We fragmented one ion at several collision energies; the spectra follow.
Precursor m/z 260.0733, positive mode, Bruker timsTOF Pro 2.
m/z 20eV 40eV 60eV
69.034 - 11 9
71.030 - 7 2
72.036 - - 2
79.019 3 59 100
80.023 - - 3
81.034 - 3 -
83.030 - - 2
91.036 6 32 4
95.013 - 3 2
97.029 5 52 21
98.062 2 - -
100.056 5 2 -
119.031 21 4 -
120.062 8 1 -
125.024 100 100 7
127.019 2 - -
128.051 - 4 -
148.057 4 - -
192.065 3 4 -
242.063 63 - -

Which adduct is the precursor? [M+H]+
Fragment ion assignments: 242.063 C11H10F2NO3+; 125.024 C6H5O3+; 119.031 C5H5F2O+; 97.029 C5H5O2+; 91.036 C4H5F2+; 69.034 C4H5O+
Formula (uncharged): C11H11F2NO4
What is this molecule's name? 5-{[(2,2-difluoro-1-methylcyclopropyl)formamido]methyl}furan-2-carboxylic acid
Output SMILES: N(Cc1ccc(C(=O)O)o1)C(=O)C1(C)CC1(F)F
